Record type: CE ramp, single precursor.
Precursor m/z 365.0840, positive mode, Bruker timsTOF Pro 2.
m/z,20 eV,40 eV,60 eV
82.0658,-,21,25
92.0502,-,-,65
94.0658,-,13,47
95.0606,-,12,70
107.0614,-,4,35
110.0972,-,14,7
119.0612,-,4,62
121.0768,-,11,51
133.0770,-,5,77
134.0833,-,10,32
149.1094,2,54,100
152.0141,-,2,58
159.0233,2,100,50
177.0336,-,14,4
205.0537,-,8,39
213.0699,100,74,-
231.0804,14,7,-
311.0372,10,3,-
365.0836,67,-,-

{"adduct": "[M+H]+", "formula": "C16H17ClN4O2S", "smiles": "CCc1nc(S(=O)(=O)Nc2ccc(Cl)cc2C#N)cn1CC1CC1"}
